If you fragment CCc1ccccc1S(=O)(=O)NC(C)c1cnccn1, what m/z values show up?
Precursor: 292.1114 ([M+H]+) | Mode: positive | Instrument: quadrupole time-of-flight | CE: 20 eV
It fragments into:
Tall, over 30%: 107.061 [C6H7N2+] 292.111 [C14H18N3O2S+]. Medium, 5 to 30%: 105.070 [C8H9+] 123.079 169.032 [C8H9O2S+] 186.058 [C8H12NO2S+]. Short, up to 5%: 122.072 [C6H8N3+].
